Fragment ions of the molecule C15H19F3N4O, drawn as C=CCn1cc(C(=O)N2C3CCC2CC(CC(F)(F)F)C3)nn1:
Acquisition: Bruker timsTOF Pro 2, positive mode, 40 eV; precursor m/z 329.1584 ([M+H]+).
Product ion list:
232.131 28
206.116 30
194.115 12 C9H15F3N+
177.089 100 C9H12F3+
149.058 36 C7H8F3+
137.076 15 C9H10F+
134.097 14 C9H12N+
129.052 19 C7H7F2+
113.077 18
110.060 50 C6H8NO+
109.046 21
108.045 40 C6H6NO+
93.070 31 C7H9+
91.055 20 C7H7+
82.065 22 C5H8N+
80.049 48 C5H6N+
